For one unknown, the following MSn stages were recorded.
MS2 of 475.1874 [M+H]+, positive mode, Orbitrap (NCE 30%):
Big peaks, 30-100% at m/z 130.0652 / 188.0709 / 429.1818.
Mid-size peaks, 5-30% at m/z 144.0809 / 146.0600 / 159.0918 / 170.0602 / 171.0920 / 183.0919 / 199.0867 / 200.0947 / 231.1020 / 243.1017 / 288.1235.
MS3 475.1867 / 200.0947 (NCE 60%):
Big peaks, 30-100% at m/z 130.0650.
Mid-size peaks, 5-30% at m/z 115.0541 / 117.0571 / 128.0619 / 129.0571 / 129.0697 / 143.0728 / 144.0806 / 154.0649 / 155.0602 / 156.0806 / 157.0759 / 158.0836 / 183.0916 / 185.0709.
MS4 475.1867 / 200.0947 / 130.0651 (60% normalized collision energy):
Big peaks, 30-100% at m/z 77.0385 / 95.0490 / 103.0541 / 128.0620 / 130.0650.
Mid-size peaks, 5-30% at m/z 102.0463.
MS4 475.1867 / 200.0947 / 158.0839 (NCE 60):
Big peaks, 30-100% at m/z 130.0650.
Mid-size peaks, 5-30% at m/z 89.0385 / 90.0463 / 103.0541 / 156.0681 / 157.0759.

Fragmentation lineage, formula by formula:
C27H27N2O6+, minus C15H15O5 gives C12H12N2O+, minus C3H4NO gives C9H8N+
C27H27N2O6+, minus C15H15O5 gives C12H12N2O+, minus C2H2O gives C10H10N2+
Question: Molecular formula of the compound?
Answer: C27H26N2O6
Question: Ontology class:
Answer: Organic acids and derivatives > Carboxylic acids and derivatives
Question: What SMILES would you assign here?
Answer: Cc1c(OCC(=O)NC(Cc2c[nH]c3ccccc23)C(=O)O)ccc2c3c(c(=O)oc12)CCCC3
Question: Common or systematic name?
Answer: EiM07-17243
